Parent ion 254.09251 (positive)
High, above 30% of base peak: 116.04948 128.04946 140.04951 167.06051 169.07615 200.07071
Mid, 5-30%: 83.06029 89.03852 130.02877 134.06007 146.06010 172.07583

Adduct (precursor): [M+H]+. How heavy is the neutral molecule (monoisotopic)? 253.0851. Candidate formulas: C14H11N3O2 (+0.4 ppm), C6H13ClFN7O (-0.7 ppm), C9H14F3N3S (-3.2 ppm), C9H12ClN7 (+3.8 ppm); 8 CHNOPSFCl formulas within 5 ppm. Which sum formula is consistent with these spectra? C14H11N3O2. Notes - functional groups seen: carboxylic acid; benzene ring; pyridine; imidazole. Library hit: 2-(2-methyl-1H-imidazol-1-yl)quinoline-4-carboxylic acid. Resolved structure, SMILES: n1c(-n2ccnc2C)cc(C(=O)O)c2ccccc12. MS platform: Orbitrap ID-X. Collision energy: NCE 60%.
